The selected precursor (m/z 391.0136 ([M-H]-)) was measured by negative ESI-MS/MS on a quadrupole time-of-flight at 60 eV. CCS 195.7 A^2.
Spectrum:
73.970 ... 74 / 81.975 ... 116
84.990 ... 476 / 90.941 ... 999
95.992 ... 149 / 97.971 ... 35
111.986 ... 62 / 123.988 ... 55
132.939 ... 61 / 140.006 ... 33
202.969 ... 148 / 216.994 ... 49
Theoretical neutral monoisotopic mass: 392.0209. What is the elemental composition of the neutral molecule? C15H12ClF3N2O3S. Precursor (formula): C15H11ClF3N2O3S-. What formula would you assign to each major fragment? 140.006 C5H4N2OS-; 132.939 C3ClNOS-; 111.986 C4H2NOS-; 84.990 CF3O-; 81.975 C3NS-. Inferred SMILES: c1(Cl)c(O)nsc1C(=O)NC1CC(c2cccc(OC(F)(F)F)c2)C1.
